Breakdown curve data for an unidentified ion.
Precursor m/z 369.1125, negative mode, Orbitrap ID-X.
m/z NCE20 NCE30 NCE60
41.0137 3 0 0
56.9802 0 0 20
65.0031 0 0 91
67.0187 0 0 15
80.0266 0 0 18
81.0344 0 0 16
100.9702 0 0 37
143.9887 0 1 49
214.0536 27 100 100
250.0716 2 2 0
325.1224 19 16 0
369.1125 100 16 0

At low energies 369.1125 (C16H21N2O6S-) dominates the spectrum; 214.0536 (C9H12NO3S-) does so at high energies.
Anyone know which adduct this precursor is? [M-H]-
Predicted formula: C16H22N2O6S
Please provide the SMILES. Cc1oc(C(=O)N2CCCC(C(=O)O)C2)cc1S(=O)(=O)N1CCCC1
